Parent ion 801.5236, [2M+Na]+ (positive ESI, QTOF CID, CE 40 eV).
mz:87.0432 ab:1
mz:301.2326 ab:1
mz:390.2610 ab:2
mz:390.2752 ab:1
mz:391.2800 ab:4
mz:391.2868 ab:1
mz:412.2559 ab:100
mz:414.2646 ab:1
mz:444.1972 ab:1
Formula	C22H35N3O3
Precursor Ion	C44H70N6NaO6+
Smiles	Cc1ccccc1C(NC(=O)N1CCCC(N(C)CC(=O)O)CC1)C(C)(C)C
